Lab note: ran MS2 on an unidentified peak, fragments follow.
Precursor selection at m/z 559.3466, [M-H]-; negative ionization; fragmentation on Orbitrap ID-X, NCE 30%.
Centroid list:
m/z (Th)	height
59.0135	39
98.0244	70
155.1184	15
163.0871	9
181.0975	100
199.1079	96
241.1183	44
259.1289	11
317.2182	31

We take [M-H]-, so the intact neutral weighs 559.3466 + 1.0073 = 560.3539 Da.
formula_candidates=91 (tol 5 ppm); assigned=C25H48N6O8; error=+0.9 ppm; rdbe=5
Fragment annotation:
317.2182 C14H29N4O4-, loss of C11H18N2O4
259.1289 C11H19N2O5-, loss of C14H28N4O3
241.1183 C11H17N2O4-, loss of C14H30N4O4
199.1079 C9H15N2O3-, loss of C16H32N4O5
181.0975 C9H13N2O2-, loss of C16H34N4O6
163.0871 C9H11N2O-, loss of C16H36N4O7
155.1184 C8H15N2O-, loss of C17H32N4O7
98.0244 C4H4NO2-, loss of C21H43N5O6
59.0135 C2H3O2-, loss of C23H44N6O6
Ontology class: Carboxylic acids and derivatives / Carboxylic acid derivatives
Reported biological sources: Streptomyces coelicolor, Streptomyces albidoflavus, Streptomyces pilosus and others
Pretty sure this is deferoxamine, C25H48N6O8, SMILES CC(=O)N(O)CCCCCNC(=O)CCC(=O)N(O)CCCCCNC(=O)CCC(=O)N(O)CCCCCN.
